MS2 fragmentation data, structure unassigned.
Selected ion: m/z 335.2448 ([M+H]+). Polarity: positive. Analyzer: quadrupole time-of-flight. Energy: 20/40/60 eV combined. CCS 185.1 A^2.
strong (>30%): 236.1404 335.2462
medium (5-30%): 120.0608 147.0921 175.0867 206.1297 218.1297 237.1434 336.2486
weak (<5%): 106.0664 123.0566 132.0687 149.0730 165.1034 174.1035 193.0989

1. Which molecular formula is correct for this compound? C18H30N4O2
2. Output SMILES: CC1CCCCN1CCNC(=O)c1cn(C)nc1C1CCOCC1
3. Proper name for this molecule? 1-methyl-N-[2-(2-methylpiperidin-1-yl)ethyl]-3-(oxan-4-yl)-1H-pyrazole-4-carboxamide
